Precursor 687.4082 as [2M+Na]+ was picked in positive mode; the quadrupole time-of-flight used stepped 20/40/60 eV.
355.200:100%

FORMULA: C19H28N2O3
